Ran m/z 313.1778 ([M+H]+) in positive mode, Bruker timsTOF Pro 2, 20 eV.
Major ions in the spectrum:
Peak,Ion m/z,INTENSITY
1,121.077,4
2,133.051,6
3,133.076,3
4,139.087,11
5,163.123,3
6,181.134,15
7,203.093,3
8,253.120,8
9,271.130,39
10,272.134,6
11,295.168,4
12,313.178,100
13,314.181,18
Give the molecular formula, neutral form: C16H20N6O. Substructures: alcohol; aniline nitrogen; nitrile; pyrrolidine; pyrazole. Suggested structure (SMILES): CC(C)n1cc(C2CN(c3nccnc3C#N)CC2CO)cn1.
